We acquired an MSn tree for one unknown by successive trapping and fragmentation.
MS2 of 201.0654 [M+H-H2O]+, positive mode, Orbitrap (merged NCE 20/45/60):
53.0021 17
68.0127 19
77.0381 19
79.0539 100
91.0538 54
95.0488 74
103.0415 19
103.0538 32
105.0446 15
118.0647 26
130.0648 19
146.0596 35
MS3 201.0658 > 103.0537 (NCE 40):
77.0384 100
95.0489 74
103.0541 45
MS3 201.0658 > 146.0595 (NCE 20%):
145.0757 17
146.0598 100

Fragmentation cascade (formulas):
C11H9N2O2+ -(C2HNO)-> C9H8NO+
Formula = C11H10N2O3
Smiles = Cc1ccc(-n2[nH]c(C(=O)O)cc2=O)cc1
